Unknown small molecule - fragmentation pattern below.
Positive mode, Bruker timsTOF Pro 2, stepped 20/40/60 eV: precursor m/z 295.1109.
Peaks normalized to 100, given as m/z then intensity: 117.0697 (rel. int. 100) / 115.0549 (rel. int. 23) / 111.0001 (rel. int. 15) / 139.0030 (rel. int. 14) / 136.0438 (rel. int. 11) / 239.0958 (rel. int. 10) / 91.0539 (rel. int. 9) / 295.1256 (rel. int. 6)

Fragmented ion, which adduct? [M+H]+. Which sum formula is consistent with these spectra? C14H18N2O3S. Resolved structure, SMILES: O=C(NC1CCS(=O)(=O)C1)NC1CCc2ccccc21.
